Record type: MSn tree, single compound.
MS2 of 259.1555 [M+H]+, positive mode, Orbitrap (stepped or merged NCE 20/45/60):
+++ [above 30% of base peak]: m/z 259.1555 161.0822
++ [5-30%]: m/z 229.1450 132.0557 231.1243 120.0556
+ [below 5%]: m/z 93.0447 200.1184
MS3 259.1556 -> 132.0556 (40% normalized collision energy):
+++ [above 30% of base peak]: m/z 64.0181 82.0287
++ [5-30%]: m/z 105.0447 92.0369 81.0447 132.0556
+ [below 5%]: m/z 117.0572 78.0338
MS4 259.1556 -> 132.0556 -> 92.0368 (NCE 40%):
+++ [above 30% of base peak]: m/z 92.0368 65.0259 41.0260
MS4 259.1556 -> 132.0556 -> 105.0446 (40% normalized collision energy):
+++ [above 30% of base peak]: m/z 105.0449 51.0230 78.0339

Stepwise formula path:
C14H19N4O+ -(C7H13NO)-> C7H6N3+ -(C2H2N)-> C5H4N2+
C14H19N4O+ -(C7H13NO)-> C7H6N3+ -(CHN)-> C6H5N2+
Formula	C14H18N4O
Smiles	Cc1nc(N2CCC3(CCO3)CC2)c2cc[nH]c2n1
